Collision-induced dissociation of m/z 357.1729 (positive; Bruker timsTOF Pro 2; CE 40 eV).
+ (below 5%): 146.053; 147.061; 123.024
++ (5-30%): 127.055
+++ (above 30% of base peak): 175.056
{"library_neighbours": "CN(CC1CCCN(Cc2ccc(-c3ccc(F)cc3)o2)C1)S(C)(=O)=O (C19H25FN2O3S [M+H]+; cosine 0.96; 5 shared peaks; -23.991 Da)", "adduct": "[M+H]+", "candidate_formulas": "C19H21FN4O2 (+2.2 ppm), C15H29FO6S (-3.5 ppm), C14H27F2N2O4P (-5.7 ppm), C12H26F2N6S2 (+7.8 ppm); 63 CHNOPSFCl formulas within 10 ppm", "formula": "C19H21FN4O2", "precursor_ion": "C19H22FN4O2+", "fragments": "175.056 C11H8FO+, 147.061 C10H8F+, 146.053 C10H7F+, 127.055 C10H7+", "rdbe": "11", "groups": "methoxy, tertiary amine, benzene ring, pyrrolidine, furan, aryl fluoride", "smiles": "Fc1ccccc1-c1ccc(CN2CC(OC)C(c3cn(C)nn3)C2)o1"}
